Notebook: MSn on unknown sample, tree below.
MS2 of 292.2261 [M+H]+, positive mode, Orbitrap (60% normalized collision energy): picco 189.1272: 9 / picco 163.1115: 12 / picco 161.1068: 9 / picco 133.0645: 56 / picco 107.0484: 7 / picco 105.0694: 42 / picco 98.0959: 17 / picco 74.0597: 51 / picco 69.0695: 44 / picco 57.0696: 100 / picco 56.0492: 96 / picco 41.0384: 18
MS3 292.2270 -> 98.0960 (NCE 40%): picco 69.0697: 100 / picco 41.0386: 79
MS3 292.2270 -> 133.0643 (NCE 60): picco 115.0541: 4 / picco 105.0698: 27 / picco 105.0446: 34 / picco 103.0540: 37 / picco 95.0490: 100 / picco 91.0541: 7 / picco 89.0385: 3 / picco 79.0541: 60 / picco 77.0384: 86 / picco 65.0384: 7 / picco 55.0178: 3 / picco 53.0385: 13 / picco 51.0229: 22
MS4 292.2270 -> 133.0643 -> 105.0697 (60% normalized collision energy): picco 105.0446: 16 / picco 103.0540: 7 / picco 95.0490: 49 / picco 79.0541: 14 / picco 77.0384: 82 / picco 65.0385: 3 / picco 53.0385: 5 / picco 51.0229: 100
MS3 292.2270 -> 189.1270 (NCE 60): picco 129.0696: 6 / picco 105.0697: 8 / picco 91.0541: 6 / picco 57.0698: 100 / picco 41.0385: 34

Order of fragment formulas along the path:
C18H30NO2+ -(C12H18O2)-> C6H12N+
C18H30NO2+ -(C9H21NO)-> C9H9O+ -(CO)-> C8H9+
C18H30NO2+ -(C5H13NO)-> C13H17O+
Top-ranked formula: C18H29NO2. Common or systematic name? 1-(4-tert-butylphenoxy)-3-(cyclopentylamino)propan-2-ol. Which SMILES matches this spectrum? CC(C)(C)c1ccc(OCC(O)CNC2CCCC2)cc1.
